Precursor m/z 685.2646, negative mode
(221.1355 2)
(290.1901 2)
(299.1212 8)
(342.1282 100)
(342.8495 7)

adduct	[2M-H]-
formula	C18H21N3O2S
instrument	Bruker timsTOF Pro 2
collision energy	stepped 20/40/60 eV
ccs	269.6
